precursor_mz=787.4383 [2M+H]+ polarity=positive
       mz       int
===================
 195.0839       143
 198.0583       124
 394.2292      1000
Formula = C22H27N5O2
Smiles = CCc1ccccc1N1CC(C(=O)N2CCCN(c3cccnn3)CC2)CC1=O
Instrument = Bruker timsTOF Pro 2
Collision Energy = 40 eV
Ccs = 256.1
